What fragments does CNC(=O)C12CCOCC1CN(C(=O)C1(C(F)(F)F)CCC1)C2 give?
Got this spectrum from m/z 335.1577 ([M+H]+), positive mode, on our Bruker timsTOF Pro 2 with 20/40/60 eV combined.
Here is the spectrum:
77.020:14[C3H3F2+] 79.054:2[C6H7+] 82.066:4[C5H8N+] 83.029:14[C5H4F+] 97.065:6[C6H9O+] 103.036:46[C5H5F2+] 108.082:3 123.042:34[C5H6F3+] 126.092:29[C7H12NO+] 138.092:6 151.037:7[C6H6F3O+] 167.119:100 276.121:13[C13H17F3NO2+] 335.158:46[C15H22F3N2O3+]
Collision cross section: 167.2
